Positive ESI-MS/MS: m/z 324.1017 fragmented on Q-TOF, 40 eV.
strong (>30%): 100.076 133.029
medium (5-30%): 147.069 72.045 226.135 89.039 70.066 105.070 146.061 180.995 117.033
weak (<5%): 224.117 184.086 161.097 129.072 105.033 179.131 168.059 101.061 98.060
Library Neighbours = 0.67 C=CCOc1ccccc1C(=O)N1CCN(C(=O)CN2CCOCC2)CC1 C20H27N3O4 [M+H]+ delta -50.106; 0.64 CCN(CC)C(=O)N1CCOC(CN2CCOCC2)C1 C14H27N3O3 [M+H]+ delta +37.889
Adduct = [M+NH4]+
Formula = C14H14N2O4S
Name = N-(3-cyanooxolan-3-yl)-N-methyl-1-benzofuran-2-sulfonamide
Smiles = CN(C1(C#N)CCOC1)S(=O)(=O)c1cc2ccccc2o1
